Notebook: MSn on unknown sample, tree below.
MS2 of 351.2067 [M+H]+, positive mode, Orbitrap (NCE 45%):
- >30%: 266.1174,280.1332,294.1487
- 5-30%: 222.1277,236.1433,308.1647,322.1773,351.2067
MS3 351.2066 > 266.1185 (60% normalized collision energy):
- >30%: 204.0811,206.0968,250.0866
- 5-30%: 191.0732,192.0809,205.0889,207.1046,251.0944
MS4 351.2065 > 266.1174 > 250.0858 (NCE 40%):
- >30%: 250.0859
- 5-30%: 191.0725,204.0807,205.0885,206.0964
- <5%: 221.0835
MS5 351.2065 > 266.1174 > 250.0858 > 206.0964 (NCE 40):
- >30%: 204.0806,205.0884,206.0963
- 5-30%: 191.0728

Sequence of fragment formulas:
C22H27N2O2+ -(C5H11N)-> C17H16NO2+ -(CH4)-> C16H12NO2+ -(CO2)-> C15H12N+
- Composition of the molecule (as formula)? C22H26N2O2
- What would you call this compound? vinpocetine
- Resolved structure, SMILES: C1Cc2c3n(c4ccccc24)C(C(=O)OCC)=CC2(CC)CCCN1C32
